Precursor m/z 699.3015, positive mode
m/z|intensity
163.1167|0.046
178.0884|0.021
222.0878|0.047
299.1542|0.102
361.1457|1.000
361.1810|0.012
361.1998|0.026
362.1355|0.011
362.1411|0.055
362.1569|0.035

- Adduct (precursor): [2M+Na]+
- Neutral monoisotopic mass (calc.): 338.1554
- Proposed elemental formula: C16H20F2N4O2
- Precursor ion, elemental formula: C32H40F4N8NaO4+
- Give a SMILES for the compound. FC(F)Cn1cc(NC(=O)N2CCCCCC2c2ccco2)cn1
- Instrument: Bruker timsTOF Pro 2
- Which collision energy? 60 eV
- Collision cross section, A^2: 251.4
